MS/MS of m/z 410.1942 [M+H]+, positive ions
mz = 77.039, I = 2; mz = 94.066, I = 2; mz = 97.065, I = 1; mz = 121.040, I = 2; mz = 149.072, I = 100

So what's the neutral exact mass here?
409.1862
Which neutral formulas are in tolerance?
C15H32ClF3N3O2P (-0.9 ppm), C20H23N7O3 (+1.7 ppm), C20H31N3O2S2 (+2.8 ppm), C22H32ClNO2S (+6.6 ppm), C13H28N7O6P (+7.5 ppm); 100 CHNOPSFCl formulas within 10 ppm
Molecular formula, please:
C20H23N7O3
Interpreted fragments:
149.072 C8H9N2O+
Best-matching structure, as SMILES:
COC1(c2nc(-c3cnccn3)no2)CCN(C(=O)c2[nH]nc3c2CCCC3)CC1
Instrument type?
Bruker timsTOF Pro 2
CE:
60 eV
Collision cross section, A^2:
192.8
